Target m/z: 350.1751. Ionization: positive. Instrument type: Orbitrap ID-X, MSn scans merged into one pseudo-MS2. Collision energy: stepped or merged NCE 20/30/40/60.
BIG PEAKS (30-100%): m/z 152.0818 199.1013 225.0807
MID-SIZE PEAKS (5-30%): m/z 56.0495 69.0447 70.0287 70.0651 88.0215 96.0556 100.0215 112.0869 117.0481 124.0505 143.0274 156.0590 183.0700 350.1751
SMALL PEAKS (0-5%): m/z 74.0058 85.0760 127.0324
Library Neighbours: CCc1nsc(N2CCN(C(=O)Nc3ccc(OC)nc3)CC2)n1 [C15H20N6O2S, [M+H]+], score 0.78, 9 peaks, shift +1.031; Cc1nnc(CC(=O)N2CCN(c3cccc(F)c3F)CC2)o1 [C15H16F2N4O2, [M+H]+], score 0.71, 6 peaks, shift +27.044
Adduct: [M+H]+
Neutral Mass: 349.1685
Formula: C15H23N7OS
Fragments: 225.0807 C9H13N4OS+; 199.1013 C8H15N4S+; 156.0590 C6H10N3S+; 152.0818 C7H10N3O+; 56.0495 C3H6N+
Groups: urea, piperazine, pyrazole
Smiles: CCc1nsc(N2CCN(C(=O)Nc3cn(C)nc3CC)CC2)n1
